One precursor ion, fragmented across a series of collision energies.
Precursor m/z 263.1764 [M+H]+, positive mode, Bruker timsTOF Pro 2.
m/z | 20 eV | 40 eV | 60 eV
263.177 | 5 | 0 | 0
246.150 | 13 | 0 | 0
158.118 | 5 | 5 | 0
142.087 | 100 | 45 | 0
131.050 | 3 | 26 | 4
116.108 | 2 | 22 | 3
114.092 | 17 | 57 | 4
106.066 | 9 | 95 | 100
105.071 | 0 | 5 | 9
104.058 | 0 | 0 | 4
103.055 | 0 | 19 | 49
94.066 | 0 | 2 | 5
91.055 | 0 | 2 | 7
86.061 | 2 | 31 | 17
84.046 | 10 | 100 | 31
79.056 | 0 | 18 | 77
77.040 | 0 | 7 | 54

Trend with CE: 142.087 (C7H12NO2+) dominant early, 106.066 (C7H8N+) dominant late.
Exercise: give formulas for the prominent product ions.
246.150 C15H20NO2+; 142.087 C7H12NO2+; 131.050 C9H7O+; 116.108 C6H14NO+; 114.092 C6H12NO+; 106.066 C7H8N+; 103.055 C8H7+; 86.061 C4H8NO+
Write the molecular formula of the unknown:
C15H22N2O2
Write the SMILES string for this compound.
CC1CN(C(=O)CC(N)c2ccccc2)CCCO1
